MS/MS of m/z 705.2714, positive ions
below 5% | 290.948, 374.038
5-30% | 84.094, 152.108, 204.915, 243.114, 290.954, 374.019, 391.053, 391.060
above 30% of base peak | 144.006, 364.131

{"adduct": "[2M+Na]+", "neutral_mass": "341.1409", "formula": "C15H23N3O4S", "groups": "amide, sulfonamide, pyridine", "smiles": "CCCCS(=O)(=O)N1CCCN(C(=O)c2cccnc2O)CC1", "instrument": "Bruker timsTOF Pro 2", "collision_energy": "60 eV", "ccs": "249.8"}
